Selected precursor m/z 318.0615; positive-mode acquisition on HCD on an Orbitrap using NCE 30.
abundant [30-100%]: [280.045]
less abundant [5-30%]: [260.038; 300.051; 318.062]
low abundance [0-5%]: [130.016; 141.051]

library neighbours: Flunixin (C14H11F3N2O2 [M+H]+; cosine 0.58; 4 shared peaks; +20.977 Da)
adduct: [M+H]+
formula: C13H11ClF3N3O
fragments: 300.051 C13H10ClF3N3+, 280.045 C13H9ClF2N3+, 260.038 C13H8ClFN3+, 130.016 C4H5ClN3+
smiles: OC(CNc1ncc(Cl)cn1)(c1ccccc1)C(F)(F)F
